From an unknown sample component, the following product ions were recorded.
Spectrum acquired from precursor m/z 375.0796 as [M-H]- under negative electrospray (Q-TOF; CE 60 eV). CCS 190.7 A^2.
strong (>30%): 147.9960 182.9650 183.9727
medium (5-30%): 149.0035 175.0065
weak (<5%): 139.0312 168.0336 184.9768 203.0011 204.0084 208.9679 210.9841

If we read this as [M-H]-, the neutral should be 375.0796 + 1.0073 = 376.0869 Da.
Of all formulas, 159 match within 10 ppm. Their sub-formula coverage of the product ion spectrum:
C15H19Cl2FN4O2 -0.1 ppm, 98%
C12H15F2N6O4P +2.2 ppm, 99%
C18H18Cl2N4O +3.0 ppm, 96%
Fragment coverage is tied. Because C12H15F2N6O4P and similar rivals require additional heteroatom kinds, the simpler C18H18Cl2N4O is chosen (+3.0 ppm; RDBE 11).
MS2 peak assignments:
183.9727 C8H4Cl2N-, loss of C10H13N3O
182.9650 C8H3Cl2N-, loss of C10H14N3O
175.0065 C9H4ClN2-, loss of C9H13ClN2O
149.0035 C8H4ClN-, loss of C10H13ClN3O
147.9960 C8H3ClN-, loss of C10H14ClN3O
Confirmed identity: 3,5-dichloro-N-methyl-N-(1-methyl-4,5,6,7-tetrahydro-1H-indazol-4-yl)-1H-indole-2-carboxamide, C18H18Cl2N4O, Clc1c(C(=O)N(C)C2CCCc3c2cnn3C)[nH]c2ccc(Cl)cc12
